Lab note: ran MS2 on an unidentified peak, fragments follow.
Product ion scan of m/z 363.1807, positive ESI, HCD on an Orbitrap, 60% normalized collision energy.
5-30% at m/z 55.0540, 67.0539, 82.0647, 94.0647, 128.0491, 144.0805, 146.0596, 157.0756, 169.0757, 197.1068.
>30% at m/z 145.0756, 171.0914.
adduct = [M+H]+
formula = C21H22N4O2
smiles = O=C(c1onc2c1CCCC2)N1CCN(c2ccc3ccccc3n2)CC1
